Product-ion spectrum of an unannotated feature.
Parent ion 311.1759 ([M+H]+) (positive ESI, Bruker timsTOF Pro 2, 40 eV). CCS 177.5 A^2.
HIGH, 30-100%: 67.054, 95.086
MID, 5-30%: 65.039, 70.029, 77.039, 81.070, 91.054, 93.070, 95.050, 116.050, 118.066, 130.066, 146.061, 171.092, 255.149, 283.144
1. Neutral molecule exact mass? 310.1681
2. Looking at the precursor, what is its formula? C19H23N2O2+
3. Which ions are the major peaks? 283.144 C17H19N2O2+; 146.061 C9H8NO+; 130.066 C9H8N+; 95.086 C7H11+; 95.050 C6H7O+; 93.070 C7H9+; 70.029 C3H4NO+; 67.054 C5H7+
4. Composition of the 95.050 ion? C6H7O+
5. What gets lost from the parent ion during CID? C2H4 (ethylene) to 283.144
6. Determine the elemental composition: C19H22N2O2
7. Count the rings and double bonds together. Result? 10
8. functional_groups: amide; nitrile; benzene ring; morpholine
9. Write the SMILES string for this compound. C=CCC1(C(=O)N2CCOC(c3cccc(C#N)c3)C2)CCC1
10. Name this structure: 3-{4-[1-(prop-2-en-1-yl)cyclobutanecarbonyl]morpholin-2-yl}benzonitrile
